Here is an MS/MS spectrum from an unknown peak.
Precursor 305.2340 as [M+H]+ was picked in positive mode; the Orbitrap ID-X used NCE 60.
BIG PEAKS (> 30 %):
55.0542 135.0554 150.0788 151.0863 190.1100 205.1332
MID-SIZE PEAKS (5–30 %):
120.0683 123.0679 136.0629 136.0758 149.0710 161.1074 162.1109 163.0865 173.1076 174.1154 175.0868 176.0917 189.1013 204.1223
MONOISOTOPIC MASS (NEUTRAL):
304.2263
Exercise: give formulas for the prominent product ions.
205.1332 C12H17N2O+, 190.1100 C11H14N2O+, 161.1074 C10H13N2+, 151.0863 C8H11N2O+, 150.0788 C8H10N2O+, 136.0758 C8H10NO+, 135.0554 C7H7N2O+, 55.0542 C4H7+
Fragment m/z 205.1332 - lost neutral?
C5H12N2
Top-ranked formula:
C17H28N4O
Which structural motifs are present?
methoxy; tertiary amine; aniline nitrogen; benzene ring; piperidine; piperazine
Structural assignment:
N1(C2CCN(c3ccc(N)c(OC)c3)CC2)CCN(C)CC1
